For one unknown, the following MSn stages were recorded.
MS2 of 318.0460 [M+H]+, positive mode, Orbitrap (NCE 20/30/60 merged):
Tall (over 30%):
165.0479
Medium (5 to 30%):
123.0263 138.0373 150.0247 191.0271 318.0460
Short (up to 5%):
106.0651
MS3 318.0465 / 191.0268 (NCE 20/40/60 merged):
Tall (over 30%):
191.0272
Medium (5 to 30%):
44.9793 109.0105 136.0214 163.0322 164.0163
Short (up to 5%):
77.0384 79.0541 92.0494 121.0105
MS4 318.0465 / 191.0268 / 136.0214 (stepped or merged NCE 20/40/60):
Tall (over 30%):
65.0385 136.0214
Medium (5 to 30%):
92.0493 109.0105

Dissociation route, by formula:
C15H13ClN3OS+, minus C6H6ClN gives C9H7N2OS+, minus C2HNO gives C7H6NS+
Q: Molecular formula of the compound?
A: C15H12ClN3OS
Q: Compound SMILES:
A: Cc1cccc2sc(NC(=O)Nc3ccc(Cl)cc3)nc12
